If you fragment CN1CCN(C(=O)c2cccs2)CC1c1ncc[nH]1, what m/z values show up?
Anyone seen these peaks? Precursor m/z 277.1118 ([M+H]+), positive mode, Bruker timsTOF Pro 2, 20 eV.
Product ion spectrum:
69.045 11
97.076 4
98.084 8
110.990 4
209.075 100
211.073 6
277.112 25
Collision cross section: 158.7
